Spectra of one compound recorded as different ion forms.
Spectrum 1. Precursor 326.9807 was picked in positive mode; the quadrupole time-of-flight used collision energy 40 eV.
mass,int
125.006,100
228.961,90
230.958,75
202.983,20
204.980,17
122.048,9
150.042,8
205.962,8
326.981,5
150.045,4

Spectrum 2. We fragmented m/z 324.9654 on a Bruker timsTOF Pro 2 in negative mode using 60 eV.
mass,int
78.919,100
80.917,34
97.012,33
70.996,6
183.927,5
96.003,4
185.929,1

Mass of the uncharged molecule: 325.9734 from 326.9807 as [M+H]+, 325.9727 from 324.9654 as [M-H]-.
{"formula": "C12H11BrN2O2S", "fragments": "from the [M+H]+ precursor, 228.961 C7H6BrN2O2+, 202.983 C6H8BrN2O+, 150.042 C7H6N2O2+, 125.006 C6H5OS+, 122.048 C6H6N2O+", "smiles": "Cc1ccsc1C(=O)Nc1cc(Br)c(=O)n(C)c1", "name": "N-(5-bromo-1-methyl-6-oxo-1,6-dihydropyridin-3-yl)-3-methylthiophene-2-carboxamide"}
